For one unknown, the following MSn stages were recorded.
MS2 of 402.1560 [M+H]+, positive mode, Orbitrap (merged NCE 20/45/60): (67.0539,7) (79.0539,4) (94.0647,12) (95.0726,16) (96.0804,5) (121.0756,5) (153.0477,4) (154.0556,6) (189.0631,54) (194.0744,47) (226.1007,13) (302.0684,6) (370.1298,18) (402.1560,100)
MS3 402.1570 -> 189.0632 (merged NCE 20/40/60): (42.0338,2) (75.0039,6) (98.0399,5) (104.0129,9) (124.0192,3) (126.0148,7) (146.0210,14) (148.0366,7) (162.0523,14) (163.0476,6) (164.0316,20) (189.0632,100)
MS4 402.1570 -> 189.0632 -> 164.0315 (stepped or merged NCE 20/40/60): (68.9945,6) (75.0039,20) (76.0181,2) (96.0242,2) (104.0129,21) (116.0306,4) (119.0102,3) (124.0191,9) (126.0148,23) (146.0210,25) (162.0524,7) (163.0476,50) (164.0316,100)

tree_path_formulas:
C17H23F3N5OS+ -(C9H15N3OS)-> C8H8F3N2+
- Molecular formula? C17H22F3N5OS
- Candidate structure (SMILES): COCc1nsc(N2CCC(CN(C)c3cc(C(F)(F)F)ccn3)CC2)n1
